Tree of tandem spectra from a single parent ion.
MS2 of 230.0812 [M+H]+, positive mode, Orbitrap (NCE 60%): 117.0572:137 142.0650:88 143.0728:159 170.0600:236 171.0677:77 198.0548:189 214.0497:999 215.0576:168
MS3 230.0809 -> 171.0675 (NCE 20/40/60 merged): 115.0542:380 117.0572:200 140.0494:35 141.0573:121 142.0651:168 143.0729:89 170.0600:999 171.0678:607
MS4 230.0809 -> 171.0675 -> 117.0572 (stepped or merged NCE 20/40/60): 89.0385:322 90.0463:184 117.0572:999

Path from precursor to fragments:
C13H12NO3+ -(C2H3O2)-> C11H9NO+ -(C3H2O)-> C8H7N+
Composition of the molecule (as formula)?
C13H11NO3
Which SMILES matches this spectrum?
COc1ccc(C(=O)O)cc1-c1ccccn1
